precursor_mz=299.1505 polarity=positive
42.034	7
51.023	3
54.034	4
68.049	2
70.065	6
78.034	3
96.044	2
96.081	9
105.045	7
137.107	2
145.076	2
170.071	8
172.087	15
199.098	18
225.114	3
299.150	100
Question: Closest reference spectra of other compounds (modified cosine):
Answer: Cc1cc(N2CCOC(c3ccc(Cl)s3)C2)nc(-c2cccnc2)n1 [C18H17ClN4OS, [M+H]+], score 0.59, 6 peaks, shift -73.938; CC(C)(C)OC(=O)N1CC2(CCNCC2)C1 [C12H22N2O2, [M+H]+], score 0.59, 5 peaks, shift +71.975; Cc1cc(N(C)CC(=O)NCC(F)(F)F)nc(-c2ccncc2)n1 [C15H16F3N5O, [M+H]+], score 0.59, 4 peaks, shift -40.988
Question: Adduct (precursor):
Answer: [M+H]+
Question: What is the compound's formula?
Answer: C16H18N4O2
Question: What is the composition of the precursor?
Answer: C16H19N4O2+
Question: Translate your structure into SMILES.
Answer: c1ncccc1-c1nc(C)cc(N2CC3COCC(C2)O3)n1
Question: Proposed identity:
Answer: 7-[6-methyl-2-(pyridin-3-yl)pyrimidin-4-yl]-3,9-dioxa-7-azabicyclo[3.3.1]nonane
Question: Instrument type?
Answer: Orbitrap ID-X, MSn scans merged into one pseudo-MS2
Question: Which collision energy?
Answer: NCE 20/40/60/75 merged
